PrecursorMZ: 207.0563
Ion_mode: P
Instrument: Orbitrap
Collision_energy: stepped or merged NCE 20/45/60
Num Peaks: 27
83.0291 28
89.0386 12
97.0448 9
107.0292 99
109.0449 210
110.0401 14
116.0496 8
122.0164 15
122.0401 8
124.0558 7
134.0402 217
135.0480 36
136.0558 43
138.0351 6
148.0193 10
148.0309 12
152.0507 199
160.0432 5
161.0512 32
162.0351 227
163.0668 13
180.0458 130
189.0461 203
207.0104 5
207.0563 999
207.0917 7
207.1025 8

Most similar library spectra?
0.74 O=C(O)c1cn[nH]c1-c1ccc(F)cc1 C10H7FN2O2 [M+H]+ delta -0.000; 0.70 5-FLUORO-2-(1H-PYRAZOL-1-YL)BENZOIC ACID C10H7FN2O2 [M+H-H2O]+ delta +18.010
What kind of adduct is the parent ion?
[M+H]+
Candidate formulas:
C10H7FN2O2 (-0.6 ppm), C7H11ClF4 (+2.3 ppm), C11H11O2P (-3.1 ppm), C12H11ClO (-4.0 ppm), C13H6N2O (+4.9 ppm); 6 CHNOPSFCl formulas within 5 ppm
Neutral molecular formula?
C10H7FN2O2
Note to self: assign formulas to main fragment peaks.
189.0461 C10H6FN2O+; 161.0512 C9H6FN2+; 109.0449 C7H6F+; 107.0292 C7H4F+
Notes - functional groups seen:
carboxylic acid, benzene ring, imidazole, aryl fluoride
Give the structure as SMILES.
O=C(O)c1cc(F)ccc1-n1ccnc1
Can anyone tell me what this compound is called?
5-fluoro-2-(1H-imidazol-1-yl)benzoic acid
